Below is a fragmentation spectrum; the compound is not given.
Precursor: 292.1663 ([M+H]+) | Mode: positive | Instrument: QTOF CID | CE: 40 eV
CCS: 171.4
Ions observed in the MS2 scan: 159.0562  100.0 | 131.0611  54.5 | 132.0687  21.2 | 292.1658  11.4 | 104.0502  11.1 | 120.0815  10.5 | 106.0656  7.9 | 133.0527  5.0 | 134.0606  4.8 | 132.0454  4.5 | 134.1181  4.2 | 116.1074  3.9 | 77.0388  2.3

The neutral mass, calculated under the [M+H]+ assumption, is 292.1663 - 1.0073 = 291.1590 Da.
Considering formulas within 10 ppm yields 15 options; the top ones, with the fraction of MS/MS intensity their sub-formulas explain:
C15H21N3O3 +2.5 ppm, 100%
C13H18FN7 -6.0 ppm, 47%
C9H22N7O2P +6.1 ppm, 24%
C8H18FN9O2 +7.8 ppm, 67%
C10H19F2N7O -9.9 ppm, 22%
In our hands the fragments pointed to C15H21N3O3: +2.5 ppm, RDBE 7.
Going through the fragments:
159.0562 C9H7N2O+, loss of C6H15NO2
134.1181 C6H16NO2+, loss of C9H6N2O
132.0687 C8H8N2+, loss of C7H14NO3
131.0611 C8H7N2+, loss of C7H15NO3
116.1074 C6H14NO+, loss of C9H8N2O2
106.0656 C7H8N+, loss of C8H14N2O3
104.0502 C7H6N+, loss of C8H16N2O3
Formula C15H21N3O3 - structure n1cc2ccc(C(=O)N(C)CC(C)(CO)CO)c(C)n2c1.
